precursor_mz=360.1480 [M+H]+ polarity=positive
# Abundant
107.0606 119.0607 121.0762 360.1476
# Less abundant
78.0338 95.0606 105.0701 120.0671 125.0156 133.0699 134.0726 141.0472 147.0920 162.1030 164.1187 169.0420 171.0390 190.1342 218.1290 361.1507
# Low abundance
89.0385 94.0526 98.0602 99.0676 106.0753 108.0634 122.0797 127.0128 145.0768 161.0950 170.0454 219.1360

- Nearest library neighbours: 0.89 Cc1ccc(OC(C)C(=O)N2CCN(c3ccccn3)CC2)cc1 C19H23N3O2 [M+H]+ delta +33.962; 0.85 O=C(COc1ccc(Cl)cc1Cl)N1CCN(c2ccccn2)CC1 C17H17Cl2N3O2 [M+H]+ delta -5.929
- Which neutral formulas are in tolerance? C19H22ClN3O2 (+1.9 ppm), C12H24F3N5S2 (-5.0 ppm), C17H26FNO2S2 (+5.1 ppm), C12H27ClFN5S2 (+7.5 ppm); 69 CHNOPSFCl formulas within 10 ppm
- Chemical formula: C19H22ClN3O2
- Assign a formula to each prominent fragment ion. 169.0420 C9H10ClO+, 164.1187 C9H14N3+, 121.0762 C7H9N2+, 119.0607 C7H7N2+, 107.0606 C6H7N2+
- The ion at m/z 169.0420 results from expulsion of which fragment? C10H13N3O
- Which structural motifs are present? amide; benzene ring; pyridine; piperazine; aryl chloride
- What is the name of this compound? 2-(2-chloro-5-methylphenoxy)-1-[4-(pyridin-2-yl)piperazin-1-yl]propan-1-one
- Structure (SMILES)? Cc1ccc(Cl)c(OC(C)C(=O)N2CCN(c3ccccn3)CC2)c1
- Instrument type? Bruker timsTOF Pro 2
- CE: stepped 20/40/60 eV
- CCS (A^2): 177.5
